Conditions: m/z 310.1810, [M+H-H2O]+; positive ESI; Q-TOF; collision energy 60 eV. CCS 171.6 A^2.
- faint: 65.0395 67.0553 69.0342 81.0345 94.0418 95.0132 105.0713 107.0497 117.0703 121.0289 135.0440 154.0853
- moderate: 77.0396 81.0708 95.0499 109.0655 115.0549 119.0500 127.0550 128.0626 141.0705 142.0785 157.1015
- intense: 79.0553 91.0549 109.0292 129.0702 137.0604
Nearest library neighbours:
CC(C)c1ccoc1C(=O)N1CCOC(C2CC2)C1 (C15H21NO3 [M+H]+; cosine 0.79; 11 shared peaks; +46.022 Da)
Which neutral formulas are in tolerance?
C17H26FNO4 (-0.9 ppm), C12H27ClFN5O2 (+1.7 ppm), C20H25NO3 (+2.6 ppm), C18H27F2NS (+3.2 ppm), C12H29N3O5S (+4.6 ppm); 27 CHNOPSFCl formulas within 10 ppm
Q: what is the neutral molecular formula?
C20H25NO3
Top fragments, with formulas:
137.0604 C8H9O2+, 129.0702 C10H9+, 109.0292 C6H5O2+, 91.0549 C7H7+, 79.0553 C6H7+
m/z 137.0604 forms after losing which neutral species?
C12H15N
Putative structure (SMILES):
CC(C)c1ccoc1C(=O)NCC1(O)C2C3CC4C5C3CC2C5C41
